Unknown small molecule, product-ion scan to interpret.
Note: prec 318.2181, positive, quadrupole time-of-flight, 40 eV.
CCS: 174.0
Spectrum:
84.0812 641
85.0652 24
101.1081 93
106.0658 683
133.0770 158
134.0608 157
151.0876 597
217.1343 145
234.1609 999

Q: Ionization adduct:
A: [M+H]+
Q: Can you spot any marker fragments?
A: 84.0812 = tetrahydropyridinium (piperidine type)
Q: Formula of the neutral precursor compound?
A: C18H27N3O2
Q: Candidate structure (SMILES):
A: N1(C(=O)CC(C)C)CCC(NC(=O)CCc2ccncc2)CC1
